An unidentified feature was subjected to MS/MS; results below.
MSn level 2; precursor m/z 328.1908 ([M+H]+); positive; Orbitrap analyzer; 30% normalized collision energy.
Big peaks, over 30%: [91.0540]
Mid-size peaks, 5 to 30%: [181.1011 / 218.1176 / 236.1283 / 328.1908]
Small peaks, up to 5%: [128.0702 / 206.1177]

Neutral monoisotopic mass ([M+H]+): 328.1908 - 1.0073 = 327.1835 Da
Tolerance 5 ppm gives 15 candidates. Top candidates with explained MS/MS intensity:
C20H25NO3 +0.2 ppm, 99%
C17H26FNO4 -3.2 ppm, 91%
C13H22FN7O2 +5.0 ppm, 91%
On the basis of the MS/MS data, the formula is C20H25NO3 (+0.2 ppm; 9 rings and double bonds).
Key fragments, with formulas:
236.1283 C13H18NO3+, loss of toluene (C7H8)
218.1176 C13H16NO2+, loss of C7H10O
91.0540 C7H7+, loss of C13H19NO3; benzyl/tropylium
Annotation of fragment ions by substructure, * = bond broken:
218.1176 *CC1CN(Cc2ccccc2)CC(CO)O1
Record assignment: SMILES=OCC1CN(Cc2ccccc2)CC(COCc2ccccc2)O1; formula=C20H25NO3
